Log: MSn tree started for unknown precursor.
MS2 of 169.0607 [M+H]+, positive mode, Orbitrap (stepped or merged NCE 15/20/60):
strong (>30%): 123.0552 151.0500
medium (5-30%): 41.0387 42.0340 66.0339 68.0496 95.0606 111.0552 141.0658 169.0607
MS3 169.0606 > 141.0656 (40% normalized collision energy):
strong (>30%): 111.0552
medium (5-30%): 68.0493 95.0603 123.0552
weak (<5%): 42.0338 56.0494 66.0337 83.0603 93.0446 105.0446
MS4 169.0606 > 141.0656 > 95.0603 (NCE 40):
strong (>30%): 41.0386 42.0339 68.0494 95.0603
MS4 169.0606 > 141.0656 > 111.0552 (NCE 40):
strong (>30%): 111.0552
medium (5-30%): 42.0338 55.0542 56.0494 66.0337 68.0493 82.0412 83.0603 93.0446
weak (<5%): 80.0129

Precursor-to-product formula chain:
C7H9N2O3+ -(CO)-> C6H9N2O2+ -(CH2O2)-> C5H7N2+
C7H9N2O3+ -(CO)-> C6H9N2O2+ -(CH2O)-> C5H7N2O+
Q: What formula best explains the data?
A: C7H8N2O3
Q: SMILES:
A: Cc1ccc(=O)n(CC(=O)O)n1
